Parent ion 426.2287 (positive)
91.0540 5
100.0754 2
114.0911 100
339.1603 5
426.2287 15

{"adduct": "[M+H]+", "neutral_mass": "425.2216", "formula": "C26H27N5O", "precursor_ion": "C26H28N5O+", "fragments": "339.1603 C22H19N4+, 114.0911 C6H12NO+, 91.0540 C7H7+", "neutral_losses": "C4H9NO (morpholine) to 339.1603", "diagnostic_ions": "100.0754 = methylene-morpholinium, 91.0540 = benzyl/tropylium", "groups": "tertiary amine; nitrile; benzene ring; pyridine; morpholine; imidazole", "smiles": "Cc1c(Cc2ccccc2)c(NCCN2CCOCC2)n2c(nc3ccccc32)c1C#N", "instrument": "Orbitrap ID-X", "collision_energy": "NCE 30%"}
